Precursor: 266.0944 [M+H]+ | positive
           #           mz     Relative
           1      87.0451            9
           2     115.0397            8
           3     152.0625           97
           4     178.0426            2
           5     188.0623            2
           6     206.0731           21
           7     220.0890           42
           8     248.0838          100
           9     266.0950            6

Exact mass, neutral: 265.0863
Molecular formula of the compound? C12H12FN3O3
What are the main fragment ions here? 248.0838 C12H11FN3O2+; 220.0890 C11H11FN3O+; 152.0625 C7H7FN3+
Molecule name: 4-[(6-fluoro-1H-indazol-3-yl)carbamoyl]butanoic acid
Can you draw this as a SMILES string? O=C(O)CCCC(=O)Nc1n[nH]c2cc(F)ccc12
Which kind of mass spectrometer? Bruker timsTOF Pro 2
CE: 20 eV
Collision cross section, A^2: 156.2
